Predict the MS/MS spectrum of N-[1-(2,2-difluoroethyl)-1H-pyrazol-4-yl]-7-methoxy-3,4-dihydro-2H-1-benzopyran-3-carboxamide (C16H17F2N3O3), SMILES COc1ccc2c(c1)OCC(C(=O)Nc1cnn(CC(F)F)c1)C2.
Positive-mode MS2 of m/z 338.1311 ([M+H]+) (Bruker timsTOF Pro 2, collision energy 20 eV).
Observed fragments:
137.0605:19 148.0688:66[C5H8F2N3+] 163.0759:72[C10H11O2+] 191.0710:26[C11H11O3+] 202.0792:5[C8H10F2N3O+] 338.1317:100[C16H18F2N3O3+]
CCS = 181.6
